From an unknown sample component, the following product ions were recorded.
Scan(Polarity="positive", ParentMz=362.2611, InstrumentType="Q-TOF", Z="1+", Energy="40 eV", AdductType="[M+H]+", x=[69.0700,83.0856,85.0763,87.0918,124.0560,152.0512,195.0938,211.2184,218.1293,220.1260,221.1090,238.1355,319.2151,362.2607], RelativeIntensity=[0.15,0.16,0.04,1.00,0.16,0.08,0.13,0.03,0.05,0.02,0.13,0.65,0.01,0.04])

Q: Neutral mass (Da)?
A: 361.2529
Q: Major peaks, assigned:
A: 238.1355 C12H17FN3O+, 124.0560 C7H7FN+, 87.0918 C4H11N2+, 83.0856 C6H11+, 69.0700 C5H9+
Q: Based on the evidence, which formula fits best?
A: C21H32FN3O
Q: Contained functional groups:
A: amide, tertiary amine, pyridine, piperazine, aryl fluoride
Q: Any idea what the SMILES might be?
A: CC(C)C1CCC(N2CCN(C(=O)CCc3cncc(F)c3)CC2)CC1
